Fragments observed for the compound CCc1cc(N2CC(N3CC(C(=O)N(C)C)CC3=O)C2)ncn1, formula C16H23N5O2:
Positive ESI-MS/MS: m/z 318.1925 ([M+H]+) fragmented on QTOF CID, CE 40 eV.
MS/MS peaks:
> 30 %	136.0874 [C7H10N3+], 162.1029 [C9H12N3+]
5–30 %	122.0607 [C7H8NO+], 140.0710 [C7H10NO2+], 147.0793, 174.1032 [C10H12N3+], 191.1297 [C10H15N4+], 227.1298 [C13H15N4+]
≤ 5 %	72.0450 [C3H6NO+], 80.0501 [C5H6N+], 107.0608 [C6H7N2+], 109.0765 [C6H9N2+], 121.0656, 135.0922 [C8H11N2+], 154.0866 [C8H12NO2+], 166.0868 [C9H12NO2+], 300.1826 [C16H22N5O+], 318.1928 [C16H24N5O2+]
